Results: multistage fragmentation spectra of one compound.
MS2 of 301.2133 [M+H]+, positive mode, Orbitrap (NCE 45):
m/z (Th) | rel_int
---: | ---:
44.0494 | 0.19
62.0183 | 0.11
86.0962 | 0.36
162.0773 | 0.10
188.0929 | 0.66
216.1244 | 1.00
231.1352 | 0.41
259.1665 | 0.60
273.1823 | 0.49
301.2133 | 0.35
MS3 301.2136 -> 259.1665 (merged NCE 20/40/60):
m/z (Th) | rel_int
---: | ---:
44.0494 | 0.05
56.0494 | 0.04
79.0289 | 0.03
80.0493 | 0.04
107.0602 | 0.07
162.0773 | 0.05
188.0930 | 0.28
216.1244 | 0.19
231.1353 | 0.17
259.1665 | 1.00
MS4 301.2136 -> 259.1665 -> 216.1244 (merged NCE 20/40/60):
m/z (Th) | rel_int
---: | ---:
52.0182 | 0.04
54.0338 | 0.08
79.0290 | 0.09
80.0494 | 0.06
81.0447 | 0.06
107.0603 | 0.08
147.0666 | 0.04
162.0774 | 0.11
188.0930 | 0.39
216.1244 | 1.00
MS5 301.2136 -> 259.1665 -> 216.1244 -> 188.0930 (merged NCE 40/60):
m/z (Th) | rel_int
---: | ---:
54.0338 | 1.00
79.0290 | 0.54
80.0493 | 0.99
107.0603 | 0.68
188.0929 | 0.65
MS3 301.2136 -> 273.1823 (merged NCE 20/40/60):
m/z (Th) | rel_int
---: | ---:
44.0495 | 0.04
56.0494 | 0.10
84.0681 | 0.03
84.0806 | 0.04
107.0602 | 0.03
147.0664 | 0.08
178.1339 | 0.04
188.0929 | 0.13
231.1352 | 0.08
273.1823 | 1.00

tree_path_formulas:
C16H25N6+ -(C3H6)-> C13H19N6+ -(C2H5N)-> C11H14N5+ -(C2H4)-> C9H10N5+
C16H25N6+ -(C2H4)-> C14H21N6+
Molecular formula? C16H24N6
Structure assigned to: 1-{3-CYCLOBUTYL-[1,2,4]TRIAZOLO[4,3-B]PYRIDAZIN-6-YL}-4-(PROPAN-2-YL)PIPERAZINE
Structure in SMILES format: CC(C)N1CCN(c2ccc3nnc(C4CCC4)n3n2)CC1
